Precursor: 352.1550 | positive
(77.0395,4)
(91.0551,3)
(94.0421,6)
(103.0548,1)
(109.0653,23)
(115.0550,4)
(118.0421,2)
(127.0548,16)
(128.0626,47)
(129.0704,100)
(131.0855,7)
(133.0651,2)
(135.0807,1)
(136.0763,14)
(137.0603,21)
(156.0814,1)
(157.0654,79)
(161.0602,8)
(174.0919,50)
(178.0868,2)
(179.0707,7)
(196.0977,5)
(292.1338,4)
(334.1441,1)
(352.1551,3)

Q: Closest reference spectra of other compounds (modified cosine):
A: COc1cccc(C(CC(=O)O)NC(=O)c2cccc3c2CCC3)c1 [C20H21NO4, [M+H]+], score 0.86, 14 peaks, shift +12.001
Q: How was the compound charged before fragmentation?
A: [M+H]+
Q: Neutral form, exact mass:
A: 351.1471
Q: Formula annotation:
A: C21H21NO4
Q: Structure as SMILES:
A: COc1cccc(C(CC(=O)O)NC(=O)C2C3Cc4ccccc4C32)c1
Q: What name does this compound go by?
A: 3-({1H,1aH,6H,6aH-cyclopropa[a]inden-1-yl}formamido)-3-(3-methoxyphenyl)propanoic acid
Q: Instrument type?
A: Bruker timsTOF Pro 2
Q: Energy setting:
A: 20/40/60 eV combined
Q: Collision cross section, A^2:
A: 191.8
